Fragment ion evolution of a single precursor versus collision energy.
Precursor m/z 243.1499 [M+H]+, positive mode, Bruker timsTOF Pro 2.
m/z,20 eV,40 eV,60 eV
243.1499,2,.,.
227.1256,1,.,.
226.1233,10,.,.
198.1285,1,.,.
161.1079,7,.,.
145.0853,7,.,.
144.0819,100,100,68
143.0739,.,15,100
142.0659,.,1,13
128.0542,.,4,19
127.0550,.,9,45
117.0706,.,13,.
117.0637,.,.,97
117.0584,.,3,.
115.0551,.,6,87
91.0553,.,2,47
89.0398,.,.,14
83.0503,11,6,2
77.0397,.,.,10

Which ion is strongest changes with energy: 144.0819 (C10H10N+) at the low end, 143.0739 (C10H9N+) at the high end.
Q: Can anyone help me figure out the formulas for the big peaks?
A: 144.0819 C10H10N+, 143.0739 C10H9N+, 142.0659 C10H8N+, 127.0550 C10H7+, 115.0551 C9H7+, 83.0503 C5H7O+
Q: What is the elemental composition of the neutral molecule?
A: C15H18N2O
Q: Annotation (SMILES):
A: c1ccc2[nH]cc(CCNC(=O)C3CC3C)c2c1
